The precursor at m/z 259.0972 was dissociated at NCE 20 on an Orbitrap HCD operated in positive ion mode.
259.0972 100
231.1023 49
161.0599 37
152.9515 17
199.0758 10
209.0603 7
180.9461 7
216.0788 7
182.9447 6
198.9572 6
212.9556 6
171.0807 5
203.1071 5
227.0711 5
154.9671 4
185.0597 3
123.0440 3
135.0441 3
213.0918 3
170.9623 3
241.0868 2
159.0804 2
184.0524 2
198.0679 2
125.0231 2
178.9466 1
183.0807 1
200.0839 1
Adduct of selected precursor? [M+H]+
Formulas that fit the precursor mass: C10H17F3O2S (-0.8 ppm), C16H10N4 (-2.4 ppm), C15H14O4 (+2.8 ppm), C13H16F2OS (+3.6 ppm); 11 CHNOPSFCl formulas within 5 ppm
Neutral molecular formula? C15H14O4
Which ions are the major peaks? 231.1023 C14H15O3+, 209.0603 C14H9O2+, 199.0758 C13H11O2+
Neutral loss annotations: CO (carbon monoxide) to 231.1023
What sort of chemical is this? Kavalactones
Biosynthetic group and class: Shikimates and Phenylpropanoids > Styrylpyrones
Title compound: Yangonin
Compound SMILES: COc1cc(C=Cc2ccc(OC)cc2)oc(=O)c1
Best-documented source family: Piperaceae
